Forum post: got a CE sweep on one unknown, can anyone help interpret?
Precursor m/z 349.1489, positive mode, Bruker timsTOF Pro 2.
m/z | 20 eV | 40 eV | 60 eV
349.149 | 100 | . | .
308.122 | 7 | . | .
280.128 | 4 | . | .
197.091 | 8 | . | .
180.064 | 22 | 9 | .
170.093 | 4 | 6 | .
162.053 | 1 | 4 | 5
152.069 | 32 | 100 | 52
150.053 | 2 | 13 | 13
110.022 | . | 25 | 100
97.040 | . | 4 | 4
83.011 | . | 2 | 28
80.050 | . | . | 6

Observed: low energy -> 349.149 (C14H20F3N4O3+) base peak; high energy -> 110.022 (C3H3F3N+) base peak.
Fragmented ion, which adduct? [M+H]+. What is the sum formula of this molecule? C14H19F3N4O3. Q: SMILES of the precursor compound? Cc1noc(COC2CN(C(=O)C3CCN(CC(F)(F)F)C3)C2)n1.
